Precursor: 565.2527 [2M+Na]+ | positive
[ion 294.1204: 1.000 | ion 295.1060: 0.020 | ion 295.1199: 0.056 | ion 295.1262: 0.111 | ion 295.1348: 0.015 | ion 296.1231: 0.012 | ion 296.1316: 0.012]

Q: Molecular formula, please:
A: C15H17N3O2
Q: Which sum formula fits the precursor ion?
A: C30H34N6NaO4+
Q: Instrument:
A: Bruker timsTOF Pro 2
Q: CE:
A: 20 eV
Q: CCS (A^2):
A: 225.4
